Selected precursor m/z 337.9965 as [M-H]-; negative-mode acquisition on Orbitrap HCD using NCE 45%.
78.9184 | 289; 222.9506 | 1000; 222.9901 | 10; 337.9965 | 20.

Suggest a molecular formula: C13H14BrN3OS
What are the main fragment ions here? 78.9184 Br-
Mass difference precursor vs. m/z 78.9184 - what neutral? C13H13N3OS
Substructure-indicative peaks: 78.9184 = bromide
Can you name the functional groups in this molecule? amide, benzene ring, aryl bromide
Which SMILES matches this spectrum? CC(C)(C)c1nsc(NC(=O)c2ccccc2Br)n1
